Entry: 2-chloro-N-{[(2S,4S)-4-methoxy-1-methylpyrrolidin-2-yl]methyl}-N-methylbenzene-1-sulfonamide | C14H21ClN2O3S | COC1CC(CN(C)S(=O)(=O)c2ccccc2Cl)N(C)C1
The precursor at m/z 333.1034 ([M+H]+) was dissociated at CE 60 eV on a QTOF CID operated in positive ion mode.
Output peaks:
'67.042','5'; '68.050','3'; '79.055','4'; '80.050','19'; '81.058','23'; '82.066','100'; '84.045','3'; '84.082','12'; '86.060','2'; '94.066','17'; '96.081','32'; '97.077','9'; '98.061','3'; '100.076','5'; '111.000','20'; '114.092','18'; '128.108','14'; '139.007','2'
CCS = 167.1
